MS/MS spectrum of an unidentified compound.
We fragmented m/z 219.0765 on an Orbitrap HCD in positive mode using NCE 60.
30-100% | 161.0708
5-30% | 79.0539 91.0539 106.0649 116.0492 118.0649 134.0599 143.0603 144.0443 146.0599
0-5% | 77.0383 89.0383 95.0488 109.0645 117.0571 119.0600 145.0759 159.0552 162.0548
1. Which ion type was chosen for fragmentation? [M+H]+
2. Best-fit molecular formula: C11H10N2O3
3. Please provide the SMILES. c12ncn(CC(=O)O)c(=O)c1cccc2C
